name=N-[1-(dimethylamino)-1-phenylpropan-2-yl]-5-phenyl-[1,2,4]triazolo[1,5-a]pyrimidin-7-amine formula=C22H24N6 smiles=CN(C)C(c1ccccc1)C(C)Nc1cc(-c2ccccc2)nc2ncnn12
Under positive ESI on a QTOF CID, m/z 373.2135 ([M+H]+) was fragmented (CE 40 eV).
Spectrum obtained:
91.0543(5%) C7H7+;115.0544(7%) C9H7+;117.0704(15%) C9H9+;146.0973(7%) C10H12N+;147.1047(33%) C10H13N+;162.1282(100%) C11H16N+;171.0669(30%);211.0968(6%);212.0934(14%) C11H10N5+;260.1188(7%);287.1300(12%);328.1555(38%) C20H18N5+
Ion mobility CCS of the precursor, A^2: 195.5
